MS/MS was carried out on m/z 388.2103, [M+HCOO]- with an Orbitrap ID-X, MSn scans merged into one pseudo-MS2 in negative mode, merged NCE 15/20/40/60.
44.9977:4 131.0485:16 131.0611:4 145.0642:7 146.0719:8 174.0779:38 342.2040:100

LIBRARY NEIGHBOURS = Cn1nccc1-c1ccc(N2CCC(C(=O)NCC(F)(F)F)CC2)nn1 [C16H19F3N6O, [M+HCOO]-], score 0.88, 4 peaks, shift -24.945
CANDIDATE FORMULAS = C17H25N7O (+0.1 ppm), C17H33N3S2 (+1.5 ppm), C16H29F4NO2 (-3.9 ppm), C16H29N3O5 (+4.0 ppm); 11 CHNOPSFCl formulas within 5 ppm
FORMULA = C17H25N7O
RDBE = 9
SMILES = Cc1nnnn1-c1cccc(NC(=O)NCCN2CCC(C)CC2)c1
